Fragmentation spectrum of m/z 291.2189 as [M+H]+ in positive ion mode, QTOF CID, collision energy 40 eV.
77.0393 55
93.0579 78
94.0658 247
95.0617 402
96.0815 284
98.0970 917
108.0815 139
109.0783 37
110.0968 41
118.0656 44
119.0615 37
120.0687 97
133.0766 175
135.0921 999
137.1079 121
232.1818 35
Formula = C16H26N4O
Smiles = CC(=O)N1CCC(CN2CCCC2c2cnn(C)c2)CC1
